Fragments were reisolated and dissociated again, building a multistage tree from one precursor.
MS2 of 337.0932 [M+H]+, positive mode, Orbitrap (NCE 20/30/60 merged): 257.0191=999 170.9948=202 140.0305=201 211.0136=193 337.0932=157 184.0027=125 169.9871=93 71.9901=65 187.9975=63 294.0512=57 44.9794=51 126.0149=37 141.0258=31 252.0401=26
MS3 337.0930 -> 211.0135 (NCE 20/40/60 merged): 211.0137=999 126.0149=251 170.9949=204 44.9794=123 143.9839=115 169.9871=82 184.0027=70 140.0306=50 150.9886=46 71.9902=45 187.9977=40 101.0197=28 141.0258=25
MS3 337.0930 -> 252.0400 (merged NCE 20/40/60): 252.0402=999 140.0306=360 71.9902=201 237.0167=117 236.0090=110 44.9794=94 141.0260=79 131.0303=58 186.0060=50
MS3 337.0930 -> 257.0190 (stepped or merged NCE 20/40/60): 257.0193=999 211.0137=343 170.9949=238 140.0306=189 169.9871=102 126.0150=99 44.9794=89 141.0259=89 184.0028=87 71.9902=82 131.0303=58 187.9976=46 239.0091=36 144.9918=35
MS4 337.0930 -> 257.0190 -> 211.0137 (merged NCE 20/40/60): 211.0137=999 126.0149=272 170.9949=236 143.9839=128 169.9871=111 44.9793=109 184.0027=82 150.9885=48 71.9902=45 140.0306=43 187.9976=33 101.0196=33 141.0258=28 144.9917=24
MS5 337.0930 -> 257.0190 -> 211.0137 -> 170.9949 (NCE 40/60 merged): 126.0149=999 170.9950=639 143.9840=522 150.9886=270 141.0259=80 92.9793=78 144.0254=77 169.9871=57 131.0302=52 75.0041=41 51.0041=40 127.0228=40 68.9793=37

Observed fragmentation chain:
C15H15F2N4OS+ -(C6H10N2O)-> C9H5F2N2S+
C15H15F2N4OS+ -(C4H7NO)-> C11H8F2N3S+
1. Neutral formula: C15H14F2N4OS
2. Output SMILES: s1cc(C(=O)N(C)CC(C)C#N)nc1Nc1cc(F)cc(F)c1
